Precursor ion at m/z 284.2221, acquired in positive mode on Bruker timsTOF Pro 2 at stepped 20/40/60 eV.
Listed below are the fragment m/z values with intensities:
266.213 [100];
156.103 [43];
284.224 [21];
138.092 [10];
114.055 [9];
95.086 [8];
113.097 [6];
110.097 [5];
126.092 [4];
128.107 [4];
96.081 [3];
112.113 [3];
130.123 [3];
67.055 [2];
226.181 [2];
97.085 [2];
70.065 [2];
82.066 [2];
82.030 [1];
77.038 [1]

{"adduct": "[M+H]+", "formula": "C16H29NO3", "name": "[2-methyl-1-(2,2,5,5-tetramethyloxolane-3-carbonyl)piperidin-3-yl]methanol", "smiles": "CC1C(CO)CCCN1C(=O)C1CC(C)(C)OC1(C)C"}
